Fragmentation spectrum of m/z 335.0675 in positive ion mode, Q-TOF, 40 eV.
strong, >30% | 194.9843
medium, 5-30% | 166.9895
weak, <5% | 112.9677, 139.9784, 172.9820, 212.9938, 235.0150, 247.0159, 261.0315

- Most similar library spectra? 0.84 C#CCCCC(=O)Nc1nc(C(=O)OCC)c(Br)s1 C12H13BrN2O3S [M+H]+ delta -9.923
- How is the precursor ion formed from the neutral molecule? [M+H]+
- Elemental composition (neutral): C13H13F3N2O3S
- Key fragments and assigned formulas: 247.0159 C9H6F3N2OS+; 194.9843 C5H2F3N2OS+; 166.9895 C4H2F3N2S+
- Annotated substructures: ester; amide; thiazole; trifluoromethyl; alkyne
- Which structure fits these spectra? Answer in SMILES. C#CCCCC(=O)Nc1nc(C(=O)OCC)c(C(F)(F)F)s1
